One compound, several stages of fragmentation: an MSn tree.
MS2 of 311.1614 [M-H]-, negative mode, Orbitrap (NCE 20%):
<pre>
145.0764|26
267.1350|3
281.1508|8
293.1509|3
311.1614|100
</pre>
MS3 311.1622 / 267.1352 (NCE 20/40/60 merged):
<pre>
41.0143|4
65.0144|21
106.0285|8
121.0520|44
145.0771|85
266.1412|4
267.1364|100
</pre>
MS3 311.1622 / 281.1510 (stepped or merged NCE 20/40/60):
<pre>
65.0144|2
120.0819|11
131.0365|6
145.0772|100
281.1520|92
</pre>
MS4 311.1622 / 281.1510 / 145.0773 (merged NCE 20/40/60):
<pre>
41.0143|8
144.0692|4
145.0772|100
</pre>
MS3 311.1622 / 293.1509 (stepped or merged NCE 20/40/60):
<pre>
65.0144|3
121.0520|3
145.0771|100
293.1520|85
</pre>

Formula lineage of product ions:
C16H19N6O-, minus C2H4O gives C14H15N6-
C16H19N6O-, minus CH2O gives C15H17N6-
C16H19N6O-, minus H2O gives C16H17N6-
{"formula": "C16H20N6O", "smiles": "Cc1cc(C)cc(Nc2nc(NCCO)c3cnn(C)c3n2)c1", "name": "2-((6-((3,5-dimethylphenyl)amino)-1-methyl-1H-pyrazolo[3,4-d]pyrimidin-4-yl)amino)ethanol"}
